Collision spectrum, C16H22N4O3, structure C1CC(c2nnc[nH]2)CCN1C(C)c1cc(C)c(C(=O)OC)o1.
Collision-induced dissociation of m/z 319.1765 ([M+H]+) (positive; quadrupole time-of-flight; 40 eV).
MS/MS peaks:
77.040  9; 79.055  6; 107.050  40; 136.088  3; 139.076  9; 151.099  9; 153.114  30; 167.071  100
